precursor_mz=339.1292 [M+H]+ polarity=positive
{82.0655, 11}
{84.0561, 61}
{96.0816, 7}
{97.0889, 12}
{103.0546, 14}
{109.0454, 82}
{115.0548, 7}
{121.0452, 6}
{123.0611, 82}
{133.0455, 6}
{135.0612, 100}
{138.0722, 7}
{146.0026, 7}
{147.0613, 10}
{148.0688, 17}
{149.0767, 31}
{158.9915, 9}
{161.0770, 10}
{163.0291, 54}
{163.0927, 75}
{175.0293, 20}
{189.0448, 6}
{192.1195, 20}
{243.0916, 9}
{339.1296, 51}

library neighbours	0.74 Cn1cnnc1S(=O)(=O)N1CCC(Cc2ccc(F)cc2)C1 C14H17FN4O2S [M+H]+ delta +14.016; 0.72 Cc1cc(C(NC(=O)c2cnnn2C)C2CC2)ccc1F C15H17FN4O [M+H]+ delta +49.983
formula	C15H19FN4O2S
fragments	135.0612 C9H8F+, 123.0611 C8H8F+, 109.0454 C7H6F+
diagnostic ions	109.0454 = fluorobenzyl
smiles	Cn1cnnc1S(=O)(=O)N1CCCC(c2ccc(F)cc2)CC1
instrument	Bruker timsTOF Pro 2
collision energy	40 eV
ccs	170.3
